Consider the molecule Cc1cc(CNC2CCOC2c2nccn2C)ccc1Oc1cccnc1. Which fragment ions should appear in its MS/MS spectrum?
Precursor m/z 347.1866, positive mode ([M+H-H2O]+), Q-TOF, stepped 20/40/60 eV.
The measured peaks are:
<mass>347.1855 83.0613 199.1103 171.0910 183.0771 120.0451 198.1031 89.0376 130.0645 95.0618 200.1204</mass>
<rel>100.0 37.1 17.2 11.3 11.0 9.1 7.2 5.6 5.0 3.4 2.2</rel>
